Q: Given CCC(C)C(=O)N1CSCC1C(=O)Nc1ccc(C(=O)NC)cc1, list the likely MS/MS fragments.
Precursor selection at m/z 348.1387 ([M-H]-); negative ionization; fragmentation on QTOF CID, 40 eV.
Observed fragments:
Masse 149.072, Int. 999; Masse 218.094, Int. 517; Masse 84.974, Int. 185; Masse 126.091, Int. 95; Masse 233.129, Int. 79; Masse 140.071, Int. 74;
Masse 92.050, Int. 67; Masse 235.054, Int. 55
Ion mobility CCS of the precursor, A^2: 198.3
